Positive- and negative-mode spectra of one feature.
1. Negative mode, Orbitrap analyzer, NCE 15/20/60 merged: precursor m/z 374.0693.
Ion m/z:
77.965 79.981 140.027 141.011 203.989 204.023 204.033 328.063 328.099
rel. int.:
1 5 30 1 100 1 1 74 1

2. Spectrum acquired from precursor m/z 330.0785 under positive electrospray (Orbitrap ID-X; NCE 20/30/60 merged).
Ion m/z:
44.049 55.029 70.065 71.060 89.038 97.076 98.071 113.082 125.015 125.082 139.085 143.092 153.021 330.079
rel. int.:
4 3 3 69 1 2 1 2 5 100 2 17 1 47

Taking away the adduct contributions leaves 329.0711 from 374.0693 as [M+HCOO]-; 329.0712 from 330.0785 as [M+H]+.
Empirical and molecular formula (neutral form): C12H16ClN5O2S. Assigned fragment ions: from the [M+H]+ precursor, 125.082 C5H9N4+; 125.015 C7H6Cl+; 44.049 C2H6N+. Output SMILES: N(C)(C)c1n[nH]c(CNS(=O)(=O)c2ccc(Cl)c(C)c2)n1. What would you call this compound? 4-chloro-N-{[5-(dimethylamino)-4H-1,2,4-triazol-3-yl]methyl}-3-methylbenzene-1-sulfonamide.
